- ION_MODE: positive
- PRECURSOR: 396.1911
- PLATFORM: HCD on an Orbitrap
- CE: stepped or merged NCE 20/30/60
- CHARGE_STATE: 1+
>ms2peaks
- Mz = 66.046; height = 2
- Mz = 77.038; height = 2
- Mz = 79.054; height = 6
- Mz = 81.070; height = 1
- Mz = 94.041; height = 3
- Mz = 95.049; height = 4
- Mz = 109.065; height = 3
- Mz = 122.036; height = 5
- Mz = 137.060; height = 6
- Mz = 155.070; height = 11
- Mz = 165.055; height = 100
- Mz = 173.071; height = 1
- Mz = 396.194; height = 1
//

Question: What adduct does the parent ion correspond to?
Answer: [M+H]+
Question: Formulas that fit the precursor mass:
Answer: C22H25N3O4 (-1.7 ppm), C15H22FN9O3 (+2.2 ppm), C16H31Cl2N5O2 (-4.2 ppm), C15H22F5N7 (-4.7 ppm); 40 CHNOPSFCl formulas within 5 ppm
Question: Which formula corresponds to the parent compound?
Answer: C22H25N3O4
Question: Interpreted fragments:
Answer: 165.055 C9H9O3+; 137.060 C8H9O2+; 79.054 C6H7+
Question: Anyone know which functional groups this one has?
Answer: amide, lactam, methoxy, aniline nitrogen, benzene ring, piperazine
Question: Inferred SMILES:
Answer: C1CN(C(=O)c2ccc(OC)c(OC)c2)CCN1c1ccc2c(c1)CCC(=O)N2
Question: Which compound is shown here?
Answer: vesnarinone
